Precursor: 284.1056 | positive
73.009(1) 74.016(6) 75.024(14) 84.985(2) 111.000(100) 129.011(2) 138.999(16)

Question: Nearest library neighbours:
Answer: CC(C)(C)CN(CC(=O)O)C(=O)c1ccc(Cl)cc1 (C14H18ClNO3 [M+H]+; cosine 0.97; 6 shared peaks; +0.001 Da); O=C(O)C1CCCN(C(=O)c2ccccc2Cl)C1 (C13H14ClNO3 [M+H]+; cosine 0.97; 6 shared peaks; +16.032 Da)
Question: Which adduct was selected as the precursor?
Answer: [M+H]+
Question: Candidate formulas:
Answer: C15H13F4N (-0.3 ppm), C14H18ClNO3 (+2.8 ppm), C10H22NO4PS (-8.5 ppm), C17H14FNO2 (-8.9 ppm); 31 CHNOPSFCl formulas within 10 ppm
Question: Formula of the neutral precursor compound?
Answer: C14H18ClNO3
Question: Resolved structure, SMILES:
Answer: C(=O)(O)CN(CC(C)(C)C)C(=O)c1cccc(Cl)c1
Question: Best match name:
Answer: 2-[1-(3-chlorophenyl)-N-(2,2-dimethylpropyl)formamido]acetic acid
Question: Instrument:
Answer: Bruker timsTOF Pro 2
Question: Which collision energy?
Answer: 60 eV
Question: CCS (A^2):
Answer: 164.2
